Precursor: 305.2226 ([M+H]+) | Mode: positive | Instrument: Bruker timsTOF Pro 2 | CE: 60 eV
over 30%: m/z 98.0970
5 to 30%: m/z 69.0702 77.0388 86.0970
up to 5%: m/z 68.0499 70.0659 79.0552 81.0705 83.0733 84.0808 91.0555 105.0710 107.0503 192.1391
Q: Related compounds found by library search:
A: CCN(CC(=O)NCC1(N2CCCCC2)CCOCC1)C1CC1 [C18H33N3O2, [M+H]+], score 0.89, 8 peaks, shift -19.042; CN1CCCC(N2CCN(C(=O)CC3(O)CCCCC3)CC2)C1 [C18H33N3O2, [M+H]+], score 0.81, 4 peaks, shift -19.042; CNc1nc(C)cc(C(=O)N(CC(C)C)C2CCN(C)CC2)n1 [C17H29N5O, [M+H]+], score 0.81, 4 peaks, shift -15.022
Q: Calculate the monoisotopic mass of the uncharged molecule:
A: 304.2151
Q: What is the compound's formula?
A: C18H28N2O2
Q: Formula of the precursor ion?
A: C18H29N2O2+
Q: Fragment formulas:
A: 98.0970 C6H12N+, 86.0970 C5H12N+, 81.0705 C6H9+, 77.0388 C6H5+, 69.0702 C5H9+
Q: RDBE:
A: 6
Q: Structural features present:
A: amide; primary amine; benzene ring; piperidine
Q: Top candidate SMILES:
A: CC(C)CC(N)C(=O)N1CCC(COc2ccccc2)CC1
